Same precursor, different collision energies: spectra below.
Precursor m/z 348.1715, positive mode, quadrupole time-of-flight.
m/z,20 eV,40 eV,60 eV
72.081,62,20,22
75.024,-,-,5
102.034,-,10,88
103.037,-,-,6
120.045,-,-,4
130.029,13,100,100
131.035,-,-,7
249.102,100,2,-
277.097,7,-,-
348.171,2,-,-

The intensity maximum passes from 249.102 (C16H13N2O+) at low energy to 130.029 (C8H4NO+) at high energy.
So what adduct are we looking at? [M+H]+
Annotated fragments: 249.102 C16H13N2O+, 130.029 C8H4NO+, 102.034 C7H4N+, 72.081 C4H10N+
Neutral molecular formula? C21H21N3O2
Propose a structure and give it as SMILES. N(C(=O)c1cccc(C#N)c1)C(Cc1ccccc1)C(=O)N1CCCC1
